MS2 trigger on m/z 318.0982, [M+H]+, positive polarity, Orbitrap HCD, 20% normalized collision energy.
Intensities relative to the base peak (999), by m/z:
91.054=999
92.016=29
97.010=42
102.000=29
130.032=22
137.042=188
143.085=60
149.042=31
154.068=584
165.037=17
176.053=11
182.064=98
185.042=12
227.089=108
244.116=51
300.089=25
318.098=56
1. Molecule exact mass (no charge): 317.0908
2. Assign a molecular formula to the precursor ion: C17H20NOS2+
3. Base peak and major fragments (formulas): 154.068 C8H12NS+, 137.042 C8H9S+, 91.054 C7H7+
4. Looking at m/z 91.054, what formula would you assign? C7H7+
5. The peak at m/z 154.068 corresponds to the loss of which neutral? C9H8OS
6. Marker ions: 91.054 = benzyl/tropylium
7. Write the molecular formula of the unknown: C17H19NOS2
8. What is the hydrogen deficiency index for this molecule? 9
9. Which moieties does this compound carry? amide; thioether; benzene ring; thiophene
10. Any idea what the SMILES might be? O=C(CSCc1ccccc1)NCC1(c2ccsc2)CC1
